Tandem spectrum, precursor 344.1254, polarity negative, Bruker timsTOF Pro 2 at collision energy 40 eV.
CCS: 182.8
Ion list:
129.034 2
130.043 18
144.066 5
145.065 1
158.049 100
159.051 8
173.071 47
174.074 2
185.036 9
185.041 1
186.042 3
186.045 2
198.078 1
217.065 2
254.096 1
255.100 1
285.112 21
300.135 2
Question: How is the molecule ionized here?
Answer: [M-H]-
Question: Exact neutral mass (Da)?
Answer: 345.1325
Question: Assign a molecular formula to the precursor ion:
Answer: C17H18N3O5-
Question: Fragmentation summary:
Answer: 185.036 C10H5N2O2-; 173.071 C10H9N2O-; 158.049 C9H6N2O-; 144.066 C6H10NO3-; 130.043 C7H4N3-
Question: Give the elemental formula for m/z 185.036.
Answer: C10H5N2O2-
Question: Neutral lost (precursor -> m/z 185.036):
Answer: C7H13NO3
Question: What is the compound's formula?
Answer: C17H19N3O5
Question: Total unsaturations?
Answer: 10
Question: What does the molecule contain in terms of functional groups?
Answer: carboxylic acid; amide; methoxy; benzene ring; morpholine; pyrazole
Question: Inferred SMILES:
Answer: COc1ccc(-c2n[nH]cc2C(=O)N2CCOC(CC(=O)O)C2)cc1
